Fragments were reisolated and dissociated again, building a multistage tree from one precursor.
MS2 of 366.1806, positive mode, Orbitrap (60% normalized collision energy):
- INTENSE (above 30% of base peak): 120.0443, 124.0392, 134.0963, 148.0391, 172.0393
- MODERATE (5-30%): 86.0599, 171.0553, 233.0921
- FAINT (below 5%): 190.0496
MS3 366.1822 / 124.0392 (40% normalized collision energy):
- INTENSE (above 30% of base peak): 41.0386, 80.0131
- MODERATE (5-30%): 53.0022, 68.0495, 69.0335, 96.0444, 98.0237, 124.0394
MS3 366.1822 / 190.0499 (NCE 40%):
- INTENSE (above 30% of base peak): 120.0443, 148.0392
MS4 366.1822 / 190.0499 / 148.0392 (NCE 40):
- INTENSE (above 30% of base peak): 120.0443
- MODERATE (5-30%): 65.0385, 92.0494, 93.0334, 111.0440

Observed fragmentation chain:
C21H24N3O3+, minus C15H18N2O gives C6H6NO2+
C21H24N3O3+, minus C11H16N2 gives C10H8NO3+, minus C2H2O gives C8H6NO2+
Adduct	[M+H]+
Formula	C21H23N3O3
Smiles	CN1CCN(C(=O)CC2Oc3ccccc3NC2=O)C(c2ccccc2)C1
